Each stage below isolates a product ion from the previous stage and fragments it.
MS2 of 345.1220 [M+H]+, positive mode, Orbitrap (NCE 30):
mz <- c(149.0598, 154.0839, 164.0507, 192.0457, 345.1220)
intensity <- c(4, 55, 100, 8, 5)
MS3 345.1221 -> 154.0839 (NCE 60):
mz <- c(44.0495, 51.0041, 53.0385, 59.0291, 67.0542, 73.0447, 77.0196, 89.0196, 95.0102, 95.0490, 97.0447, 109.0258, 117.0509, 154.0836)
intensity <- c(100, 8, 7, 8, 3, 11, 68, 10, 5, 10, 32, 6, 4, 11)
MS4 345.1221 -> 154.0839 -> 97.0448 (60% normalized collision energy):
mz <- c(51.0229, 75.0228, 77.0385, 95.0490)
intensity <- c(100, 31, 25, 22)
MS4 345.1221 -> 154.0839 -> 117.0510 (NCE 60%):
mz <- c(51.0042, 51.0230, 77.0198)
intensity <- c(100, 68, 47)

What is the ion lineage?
C16H17F4N2O2+ -(C10H6FNO2)-> C6H11F3N+ -(F2H5N)-> C6H6F+
C16H17F4N2O2+ -(C10H6FNO2)-> C6H11F3N+ -(FH4N)-> C6H7F2+
Which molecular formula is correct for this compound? C16H16F4N2O2. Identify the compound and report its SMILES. O=C1Nc2ccc(F)cc2C1CC(=O)N1CCCC(C(F)(F)F)C1.
